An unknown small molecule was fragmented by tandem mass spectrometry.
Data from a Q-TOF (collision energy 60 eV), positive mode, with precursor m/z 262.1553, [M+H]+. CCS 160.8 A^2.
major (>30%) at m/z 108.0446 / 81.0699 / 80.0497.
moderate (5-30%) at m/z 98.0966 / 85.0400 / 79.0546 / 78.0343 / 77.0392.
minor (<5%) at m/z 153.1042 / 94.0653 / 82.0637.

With [M+H]+ as the ion type, we get M = 262.1553 - 1.0073 = 261.1480.
Taking C14H19N3O2 from the 8 candidates at 10 ppm (+1.1 ppm error, RDBE 7).
Assigned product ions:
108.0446 C6H6NO+, loss of C8H14N2O
98.0966 C6H12N+, loss of C8H8N2O2
81.0699 C6H9+, loss of C8H11N3O2
80.0497 C5H6N+, loss of C9H14N2O2
79.0546 C6H7+, loss of C8H13N3O2
Structural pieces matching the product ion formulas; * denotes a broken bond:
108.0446 *C(=O)c1cccn1C
98.0966 *NC1CCCCC1*
81.0699 *C1CCCCC1*
80.0497 *c1cccn1C
Match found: C14H19N3O2 / Cn1cccc1C(=O)N1CC(=O)NC2CCCCC21
